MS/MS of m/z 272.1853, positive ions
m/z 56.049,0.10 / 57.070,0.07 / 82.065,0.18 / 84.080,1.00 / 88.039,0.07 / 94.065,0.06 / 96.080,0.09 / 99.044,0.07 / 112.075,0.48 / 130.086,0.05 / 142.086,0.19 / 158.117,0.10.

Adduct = [M+H]+
Neutral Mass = 271.1784
Candidate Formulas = C14H25NO4 (-1.2 ppm), C15H26FNS (+3.8 ppm), C7H22FN7O3 (+4.5 ppm)
Formula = C14H25NO4
Fragments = 142.086 C7H12NO2+; 112.075 C6H10NO+; 84.080 C5H10N+
Smiles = CCOC(=O)C1CCN(C(=O)COC(C)CC)CC1
Name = Ethyl 1-(2-butan-2-yloxyacetyl)piperidine-4-carboxylate
Instrument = Orbitrap ID-X
Collision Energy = 60% (normalized)
